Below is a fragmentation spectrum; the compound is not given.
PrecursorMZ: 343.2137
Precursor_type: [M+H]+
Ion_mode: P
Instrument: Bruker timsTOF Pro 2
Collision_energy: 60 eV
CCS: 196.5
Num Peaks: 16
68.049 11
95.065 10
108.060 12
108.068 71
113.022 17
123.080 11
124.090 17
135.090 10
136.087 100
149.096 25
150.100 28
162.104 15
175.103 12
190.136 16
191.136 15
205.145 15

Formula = C19H26N4O2
Smiles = COc1cc(NC2CCN(c3cc(C)nc(C)n3)CC2)cc(OC)c1
